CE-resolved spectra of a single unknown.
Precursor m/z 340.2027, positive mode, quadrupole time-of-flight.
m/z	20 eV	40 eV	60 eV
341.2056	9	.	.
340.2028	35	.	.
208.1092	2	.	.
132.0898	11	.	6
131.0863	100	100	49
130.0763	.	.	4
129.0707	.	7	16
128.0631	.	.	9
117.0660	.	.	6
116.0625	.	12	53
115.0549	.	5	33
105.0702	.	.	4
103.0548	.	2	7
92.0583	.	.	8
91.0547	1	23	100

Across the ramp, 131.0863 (C10H11+) is the base peak at the low end and 91.0547 (C7H7+) at the high end.
adduct: [M+H]+
formula: C20H25N3O2
smiles: Cc1c(C2CN(Cc3ccc(C4CC4)cc3)CC2C(=O)O)cnn1C
